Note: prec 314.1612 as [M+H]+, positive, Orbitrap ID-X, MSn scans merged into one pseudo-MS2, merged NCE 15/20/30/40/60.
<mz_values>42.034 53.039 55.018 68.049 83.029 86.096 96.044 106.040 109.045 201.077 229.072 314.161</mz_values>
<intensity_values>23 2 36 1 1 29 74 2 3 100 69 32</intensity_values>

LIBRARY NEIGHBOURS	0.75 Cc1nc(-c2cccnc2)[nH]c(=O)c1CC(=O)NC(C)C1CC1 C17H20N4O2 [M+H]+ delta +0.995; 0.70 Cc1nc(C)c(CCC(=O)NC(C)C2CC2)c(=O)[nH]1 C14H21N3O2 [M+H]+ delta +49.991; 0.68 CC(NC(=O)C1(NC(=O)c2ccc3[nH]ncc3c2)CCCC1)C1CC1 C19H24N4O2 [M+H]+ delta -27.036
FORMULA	C16H19N5O2
SMILES	Cc1nc(-c2ncccn2)[nH]c(=O)c1CC(=O)N1CCC(C)C1
